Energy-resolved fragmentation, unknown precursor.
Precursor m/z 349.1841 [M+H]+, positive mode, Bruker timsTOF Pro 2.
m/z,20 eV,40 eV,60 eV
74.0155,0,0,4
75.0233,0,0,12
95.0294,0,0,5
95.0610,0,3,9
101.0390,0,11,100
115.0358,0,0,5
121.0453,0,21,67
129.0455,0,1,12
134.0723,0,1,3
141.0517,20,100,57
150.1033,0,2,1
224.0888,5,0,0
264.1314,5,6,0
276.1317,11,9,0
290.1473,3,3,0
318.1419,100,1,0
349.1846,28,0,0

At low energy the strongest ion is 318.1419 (C17H18F2N3O+), but at high energy 101.0390 (C8H5+) outgrows it.
Q: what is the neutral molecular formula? C18H22F2N4O. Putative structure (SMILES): CN1C(=O)CCC(NCCc2ccc(F)cc2F)C1c1ccnn1C. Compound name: rac-(5R,6R)-5-{[2-(2,4-difluorophenyl)ethyl]amino}-1-methyl-6-(1-methyl-1H-pyrazol-5-yl)piperidin-2-one.
